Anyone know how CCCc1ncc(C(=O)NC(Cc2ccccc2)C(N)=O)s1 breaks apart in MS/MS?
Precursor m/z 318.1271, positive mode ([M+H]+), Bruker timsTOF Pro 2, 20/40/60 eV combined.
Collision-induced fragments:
(273.1062,100), (318.1276,41), (99.0139,40), (128.0532,36), (127.0454,7), (275.1040,7).
